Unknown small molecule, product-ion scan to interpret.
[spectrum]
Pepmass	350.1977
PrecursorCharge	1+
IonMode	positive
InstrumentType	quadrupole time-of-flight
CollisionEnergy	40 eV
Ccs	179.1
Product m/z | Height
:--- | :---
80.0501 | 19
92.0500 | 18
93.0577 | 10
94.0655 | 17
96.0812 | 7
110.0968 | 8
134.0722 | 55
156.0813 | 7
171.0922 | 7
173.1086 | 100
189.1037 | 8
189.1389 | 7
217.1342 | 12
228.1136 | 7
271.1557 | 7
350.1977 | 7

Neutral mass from [M+H]+: 350.1977 - 1.0073 = 349.1904 Da.
Exam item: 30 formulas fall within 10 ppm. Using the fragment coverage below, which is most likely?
C20H23N5O +0.5 ppm, 100%
C17H24FN5O2 -2.8 ppm, 100%
C18H28N3O2P -4.3 ppm, 100%
Candidate C20H23N5O preferred (+0.5 ppm, RDBE 12); candidates such as C17H24FN5O2 achieve the same coverage only with more heteroatom kinds.
Assign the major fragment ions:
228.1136 C13H14N3O+, loss of C7H10N2
173.1086 C11H13N2+, loss of C9H11N3O
156.0813 C11H10N+, loss of C9H14N4O
134.0722 C7H8N3+, loss of C13H16N2O
110.0968 C7H12N+, loss of C13H12N4O
94.0655 C6H8N+, loss of C14H16N4O
93.0577 C6H7N+, loss of C14H17N4O
92.0500 C6H6N+, loss of C14H18N4O
80.0501 C5H6N+, loss of C15H18N4O
Assign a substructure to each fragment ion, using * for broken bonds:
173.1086 *C1CCN(Cc2ccccn2)CC1
110.0968 *CC1CCN(C*)CC1
80.0501 *c1ccccn1
Spectrum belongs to 2-methyl-6-[5-({1-[(pyridin-2-yl)methyl]piperidin-4-yl}methyl)-1,2,4-oxadiazol-3-yl]pyridine (C20H23N5O); structure given as Cc1cccc(-c2noc(CC3CCN(Cc4ccccn4)CC3)n2)n1.
